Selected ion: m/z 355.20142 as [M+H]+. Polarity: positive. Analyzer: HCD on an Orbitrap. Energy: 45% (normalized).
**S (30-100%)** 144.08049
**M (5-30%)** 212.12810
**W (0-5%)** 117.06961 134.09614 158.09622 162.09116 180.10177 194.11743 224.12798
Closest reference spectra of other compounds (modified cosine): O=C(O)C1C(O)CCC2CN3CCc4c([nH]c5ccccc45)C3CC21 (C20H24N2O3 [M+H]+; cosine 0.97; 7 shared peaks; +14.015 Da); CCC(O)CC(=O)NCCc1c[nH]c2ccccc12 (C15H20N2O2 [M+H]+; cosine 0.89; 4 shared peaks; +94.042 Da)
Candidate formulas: C19H28F2N2S (0.0 ppm), C21H26N2O3 (-0.6 ppm), C18H30ClF3O (+1.2 ppm), C14H26N8OS (-2.5 ppm), C16H29F3N2OS (-3.2 ppm); 19 CHNOPSFCl formulas within 5 ppm
Which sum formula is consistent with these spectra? C21H26N2O3
Can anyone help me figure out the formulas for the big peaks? 212.12810 C11H18NO3+, 194.11743 C11H16NO2+, 144.08049 C10H10N+, 134.09614 C9H12N+
Rings/DBs: 10
Assigned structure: c1ccc2c3c([nH]c2c1)C1CC2C(CCC(O)C2C(=O)OC)CN1CC3
Family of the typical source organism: Apocynaceae
